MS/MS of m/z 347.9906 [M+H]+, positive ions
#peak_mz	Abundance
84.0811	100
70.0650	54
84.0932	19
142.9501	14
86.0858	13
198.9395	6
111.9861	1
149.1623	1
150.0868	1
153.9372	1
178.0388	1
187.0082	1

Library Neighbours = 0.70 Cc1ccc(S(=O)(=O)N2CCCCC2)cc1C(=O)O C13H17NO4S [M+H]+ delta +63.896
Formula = C12H14BrNO4S
Groups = carboxylic acid; sulfonamide; benzene ring; aryl bromide
Smiles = CCN(C1CC1)S(=O)(=O)c1ccc(C(=O)O)cc1Br
Instrument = Bruker timsTOF Pro 2
Collision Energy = stepped 20/40/60 eV
